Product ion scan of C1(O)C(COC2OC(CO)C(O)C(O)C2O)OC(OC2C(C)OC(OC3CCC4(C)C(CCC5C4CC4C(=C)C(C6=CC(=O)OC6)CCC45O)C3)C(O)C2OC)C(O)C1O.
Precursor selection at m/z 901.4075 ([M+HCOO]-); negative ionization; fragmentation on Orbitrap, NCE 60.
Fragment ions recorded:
- above 30% of base peak: 59.0135 [C2H3O2-]	71.0135 [C3H3O2-]	85.0291 [C4H5O2-]	101.0240 [C4H5O3-]
- 5-30%: 73.0291 [C3H5O2-]	83.0136 [C4H3O2-]	89.0240 [C3H5O3-]	113.0242 [C5H5O3-]
